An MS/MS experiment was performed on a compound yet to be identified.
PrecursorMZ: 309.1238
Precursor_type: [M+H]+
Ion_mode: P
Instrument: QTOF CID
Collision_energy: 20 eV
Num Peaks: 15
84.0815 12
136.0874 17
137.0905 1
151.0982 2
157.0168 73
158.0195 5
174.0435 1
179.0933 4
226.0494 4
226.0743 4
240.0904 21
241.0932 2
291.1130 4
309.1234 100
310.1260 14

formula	C13H17ClN6O
smiles	Cc1c(Cl)c(C(=O)N2CCCCC2c2nc[nH]n2)nn1C
